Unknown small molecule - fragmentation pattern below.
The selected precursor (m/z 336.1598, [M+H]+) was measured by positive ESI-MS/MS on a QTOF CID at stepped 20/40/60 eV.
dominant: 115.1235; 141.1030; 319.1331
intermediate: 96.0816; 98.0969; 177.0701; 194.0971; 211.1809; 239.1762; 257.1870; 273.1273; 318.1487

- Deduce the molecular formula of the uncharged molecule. C13H25N3O5S
- Identify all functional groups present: carboxylic acid; amide; sulfonamide; piperidine
- Deduced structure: C1C(CNS(N)(=O)=O)CCCN1C(=O)C(CC)(CC)C(=O)O
